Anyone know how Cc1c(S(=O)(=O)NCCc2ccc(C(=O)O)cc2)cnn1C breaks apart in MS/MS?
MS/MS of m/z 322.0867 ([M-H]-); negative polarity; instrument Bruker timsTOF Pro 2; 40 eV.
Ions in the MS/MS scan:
over 30% at m/z 77.966 [NO2S-]; 91.055 [C7H7-]; 95.062 [C5H7N2-]; 135.045 [C8H7O2-]; 159.023 [C5H7N2O2S-]; 174.034 [C5H8N3O2S-].
up to 5% at m/z 78.973 [HNO2S-]; 91.980 [CH2NO2S-]; 118.065 [C8H8N-]; 147.022 [C4H7N2O2S-]; 154.012; 278.098 [C13H16N3O2S-].
CCS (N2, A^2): 167.4
